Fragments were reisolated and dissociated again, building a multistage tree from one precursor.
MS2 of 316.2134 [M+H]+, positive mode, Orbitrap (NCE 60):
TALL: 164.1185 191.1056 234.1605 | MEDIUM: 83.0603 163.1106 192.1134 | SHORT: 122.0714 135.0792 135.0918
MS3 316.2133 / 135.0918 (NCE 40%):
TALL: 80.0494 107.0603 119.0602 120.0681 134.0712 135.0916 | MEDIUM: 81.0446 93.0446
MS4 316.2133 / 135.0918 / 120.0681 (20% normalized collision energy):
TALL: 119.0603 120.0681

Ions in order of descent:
C17H26N5O+, minus C9H15N3O gives C8H11N2+, minus CH3 gives C7H8N2+
Which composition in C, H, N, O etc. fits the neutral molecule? C17H25N5O. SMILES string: CC(C)Cc1cc(N2CCC(O)(c3nccn3C)CC2)ncn1.
